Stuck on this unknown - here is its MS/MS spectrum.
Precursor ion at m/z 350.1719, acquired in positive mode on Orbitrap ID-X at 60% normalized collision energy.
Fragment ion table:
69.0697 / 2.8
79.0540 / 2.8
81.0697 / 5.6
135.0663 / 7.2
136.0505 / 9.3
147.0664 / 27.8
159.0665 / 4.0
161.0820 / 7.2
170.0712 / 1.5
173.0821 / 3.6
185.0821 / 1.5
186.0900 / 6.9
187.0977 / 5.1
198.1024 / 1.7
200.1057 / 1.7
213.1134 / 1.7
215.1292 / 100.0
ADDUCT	[M+H]+
PRECURSOR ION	C18H20N7O+
FORMULA	C18H19N7O
SMILES	c1cn2nc(OCC3CCN(c4ccn5nccc5n4)CC3)ccc2n1
NAME	4-({imidazo[1,2-b]pyridazin-6-yloxy}methyl)-1-{pyrazolo[1,5-a]pyrimidin-5-yl}piperidine
